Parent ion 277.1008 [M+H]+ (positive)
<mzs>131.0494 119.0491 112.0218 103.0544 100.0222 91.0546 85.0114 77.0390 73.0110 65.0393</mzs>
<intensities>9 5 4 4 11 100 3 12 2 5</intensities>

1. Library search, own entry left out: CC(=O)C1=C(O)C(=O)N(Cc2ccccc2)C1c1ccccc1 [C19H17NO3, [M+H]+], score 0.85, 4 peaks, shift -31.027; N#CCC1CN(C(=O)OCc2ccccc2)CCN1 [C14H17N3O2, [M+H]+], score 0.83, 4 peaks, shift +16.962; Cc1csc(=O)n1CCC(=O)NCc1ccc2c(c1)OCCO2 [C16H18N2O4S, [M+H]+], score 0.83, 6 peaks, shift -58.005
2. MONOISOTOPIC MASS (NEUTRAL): 276.0932
3. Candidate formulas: C14H16N2O2S (+1.0 ppm), C11H15ClF2N4 (-6.5 ppm), C12H15F3N2S (+9.8 ppm); 36 CHNOPSFCl formulas within 10 ppm
4. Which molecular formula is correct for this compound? C14H16N2O2S
5. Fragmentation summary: 131.0494 C9H7O+, 100.0222 C4H6NS+, 91.0546 C7H7+, 77.0390 C6H5+, 65.0393 C5H5+
6. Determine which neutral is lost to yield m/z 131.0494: C5H10N2OS
7. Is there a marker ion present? 91.0546 = benzyl/tropylium, 77.0390 = phenyl
8. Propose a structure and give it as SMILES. Cc1ncsc1CNC(C)c1cccc2c1OCO2
9. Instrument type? Bruker timsTOF Pro 2
10. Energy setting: 60 eV
11. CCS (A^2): 160.8
